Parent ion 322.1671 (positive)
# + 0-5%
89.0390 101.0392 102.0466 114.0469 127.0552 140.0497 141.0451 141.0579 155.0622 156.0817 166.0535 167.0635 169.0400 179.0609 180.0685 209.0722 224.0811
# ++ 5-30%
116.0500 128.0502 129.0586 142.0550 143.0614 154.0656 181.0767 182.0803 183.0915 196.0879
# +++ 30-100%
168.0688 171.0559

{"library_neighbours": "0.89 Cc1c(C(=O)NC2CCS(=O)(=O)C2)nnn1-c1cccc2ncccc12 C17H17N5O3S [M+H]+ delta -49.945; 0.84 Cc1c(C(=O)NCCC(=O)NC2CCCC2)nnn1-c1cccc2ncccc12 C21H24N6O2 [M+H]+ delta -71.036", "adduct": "[M+H]+", "candidate_formulas": "C18H19N5O (+2.7 ppm), C10H20F5N5O (+3.2 ppm), C10H23N7O3S (+4.7 ppm); 25 CHNOPSFCl formulas within 10 ppm", "formula": "C18H19N5O", "fragments": "129.0586 C9H7N+, 128.0502 C9H6N+", "smiles": "c1(C)c(C(=O)NCC2CCC2)nnn1-c1cccc2ncccc12", "instrument": "Bruker timsTOF Pro 2", "collision_energy": "60 eV", "ccs": "191.7"}
